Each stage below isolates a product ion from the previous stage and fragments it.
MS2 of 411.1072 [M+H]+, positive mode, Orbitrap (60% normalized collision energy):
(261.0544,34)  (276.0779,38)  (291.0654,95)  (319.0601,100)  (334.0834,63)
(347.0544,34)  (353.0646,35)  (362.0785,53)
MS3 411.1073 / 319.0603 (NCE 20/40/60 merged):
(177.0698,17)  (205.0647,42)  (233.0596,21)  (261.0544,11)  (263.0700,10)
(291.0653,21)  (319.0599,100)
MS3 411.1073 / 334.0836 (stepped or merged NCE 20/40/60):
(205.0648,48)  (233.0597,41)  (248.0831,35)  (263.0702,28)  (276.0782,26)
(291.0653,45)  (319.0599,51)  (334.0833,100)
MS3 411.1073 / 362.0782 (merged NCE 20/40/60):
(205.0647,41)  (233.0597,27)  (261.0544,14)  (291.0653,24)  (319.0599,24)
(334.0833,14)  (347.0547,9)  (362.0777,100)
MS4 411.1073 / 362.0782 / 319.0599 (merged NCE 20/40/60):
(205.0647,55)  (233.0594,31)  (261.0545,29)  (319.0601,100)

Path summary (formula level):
C22H19O8+, minus C3H8O3 gives C19H11O5+
C22H19O8+, minus C2H5O3 gives C20H14O5+
C22H19O8+, minus CH5O2 gives C21H14O6+, minus C2H3O gives C19H11O5+
Q: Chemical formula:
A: C22H18O8
Q: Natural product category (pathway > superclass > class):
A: Shikimates and Phenylpropanoids > Lignans
Q: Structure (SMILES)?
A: COc1cc(-c2c3c(c(O)c4cc5c(cc24)OCO5)COC3=O)cc(OC)c1OC
Q: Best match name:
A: Dehydropodophyllotoxin
